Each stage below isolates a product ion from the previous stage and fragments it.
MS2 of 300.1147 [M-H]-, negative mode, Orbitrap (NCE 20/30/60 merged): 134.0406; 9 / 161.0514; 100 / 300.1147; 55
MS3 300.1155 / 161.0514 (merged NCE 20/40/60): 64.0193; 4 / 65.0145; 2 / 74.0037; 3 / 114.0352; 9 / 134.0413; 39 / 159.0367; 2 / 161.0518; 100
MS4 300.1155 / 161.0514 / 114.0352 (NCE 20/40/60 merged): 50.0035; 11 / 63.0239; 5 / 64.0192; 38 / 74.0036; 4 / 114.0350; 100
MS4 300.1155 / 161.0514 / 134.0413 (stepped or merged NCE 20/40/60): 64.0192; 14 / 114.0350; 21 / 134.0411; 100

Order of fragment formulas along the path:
C16H15FN3O2-, minus C7H9NO2 gives C9H6FN2-, minus CH2FN gives C8H4N-
C16H15FN3O2-, minus C7H9NO2 gives C9H6FN2-, minus CHN gives C8H5FN-
State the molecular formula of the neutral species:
C16H16FN3O2
Annotated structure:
O=C1CCC(C(C)C(=O)Nc2cnc3c(F)cccc3c2)N1
